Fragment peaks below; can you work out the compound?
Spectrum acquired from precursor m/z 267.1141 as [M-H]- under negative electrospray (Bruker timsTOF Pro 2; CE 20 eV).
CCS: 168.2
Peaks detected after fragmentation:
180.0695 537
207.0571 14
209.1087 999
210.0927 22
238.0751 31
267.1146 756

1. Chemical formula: C16H16N2O2
2. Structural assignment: CCn1c2ccccc2c2cc(NC(=O)CO)ccc21
